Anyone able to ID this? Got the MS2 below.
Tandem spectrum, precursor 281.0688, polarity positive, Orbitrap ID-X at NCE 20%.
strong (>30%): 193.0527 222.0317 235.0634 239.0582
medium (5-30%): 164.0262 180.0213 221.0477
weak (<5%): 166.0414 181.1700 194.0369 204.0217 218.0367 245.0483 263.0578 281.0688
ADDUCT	[M+H]+
NEUTRAL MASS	280.0615
PRECURSOR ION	C13H14ClN2O3+
FRAGMENTS	235.0634 C12H12ClN2O+, 222.0317 C11H9ClNO2+, 193.0527 C10H10ClN2+
NEUTRAL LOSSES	CH2O2 (formic acid (or H2O + CO)) to 235.0634
FORMULA	C13H13ClN2O3
RDBE	8
GROUPS	carboxylic acid; amide; benzene ring; indole; aryl chloride
SMILES	CC(=O)NC(Cc1c[nH]c2c(Cl)cccc12)C(=O)O
